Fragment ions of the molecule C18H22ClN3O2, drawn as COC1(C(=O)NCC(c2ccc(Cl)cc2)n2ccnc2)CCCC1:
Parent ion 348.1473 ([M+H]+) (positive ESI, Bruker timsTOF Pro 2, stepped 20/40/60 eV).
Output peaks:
m (5 to 30%): m/z 117.0581
s (over 30%): m/z 99.0809 280.1104 154.0424 248.0841 95.0493 67.0546
